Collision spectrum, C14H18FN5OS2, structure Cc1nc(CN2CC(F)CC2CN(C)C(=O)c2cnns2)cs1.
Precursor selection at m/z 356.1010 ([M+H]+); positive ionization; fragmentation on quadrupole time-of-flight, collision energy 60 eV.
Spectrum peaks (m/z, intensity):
70.9956	78
80.0501	6
82.0292	5
82.0656	3
84.9748	6
94.0655	5
96.0449	3
99.0141	7
100.0218	3
112.0219	100
128.0510	2
135.0920	6
136.0221	2
143.0983	6
155.0985	5
183.0934	6
